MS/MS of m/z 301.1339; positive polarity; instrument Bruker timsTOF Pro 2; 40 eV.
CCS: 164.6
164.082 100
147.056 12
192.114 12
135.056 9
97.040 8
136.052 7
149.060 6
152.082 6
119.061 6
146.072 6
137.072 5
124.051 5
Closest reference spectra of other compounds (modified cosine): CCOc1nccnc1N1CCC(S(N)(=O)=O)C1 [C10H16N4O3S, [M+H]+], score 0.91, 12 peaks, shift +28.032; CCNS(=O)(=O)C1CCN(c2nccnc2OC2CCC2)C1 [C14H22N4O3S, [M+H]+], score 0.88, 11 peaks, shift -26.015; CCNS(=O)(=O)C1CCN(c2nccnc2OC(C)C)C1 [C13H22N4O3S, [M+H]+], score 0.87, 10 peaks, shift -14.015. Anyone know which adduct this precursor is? [M+H]+. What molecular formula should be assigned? C12H20N4O3S. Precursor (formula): C12H21N4O3S+. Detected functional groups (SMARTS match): sulfonamide, pyrrolidine. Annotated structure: CCNS(=O)(=O)C1CCN(c2nccnc2OCC)C1.
